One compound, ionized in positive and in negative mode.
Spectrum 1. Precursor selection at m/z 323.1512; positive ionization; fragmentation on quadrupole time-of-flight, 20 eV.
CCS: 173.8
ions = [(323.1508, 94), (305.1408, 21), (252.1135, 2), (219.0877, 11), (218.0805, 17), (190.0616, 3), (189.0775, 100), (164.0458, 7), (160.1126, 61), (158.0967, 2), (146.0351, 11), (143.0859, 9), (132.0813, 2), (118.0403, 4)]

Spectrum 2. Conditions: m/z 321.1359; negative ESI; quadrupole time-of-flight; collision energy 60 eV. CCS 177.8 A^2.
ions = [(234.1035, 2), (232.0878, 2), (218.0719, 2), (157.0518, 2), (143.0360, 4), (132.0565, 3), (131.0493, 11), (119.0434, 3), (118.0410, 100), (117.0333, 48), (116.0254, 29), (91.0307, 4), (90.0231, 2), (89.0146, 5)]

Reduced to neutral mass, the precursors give 322.1439 from 323.1512 as [M+H]+; 322.1432 from 321.1359 as [M-H]-.
1. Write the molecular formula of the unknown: C18H18N4O2
2. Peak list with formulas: from the [M-H]- precursor, 143.0360 C7H3N4-; 131.0493 C9H7O-; 118.0410 C6H4N3-; 117.0333 C8H5O-; 116.0254 C6H2N3-
3. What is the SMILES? CC1(c2ccccc2)CN(C(=O)c2ccc3nc[nH]c3n2)CCO1
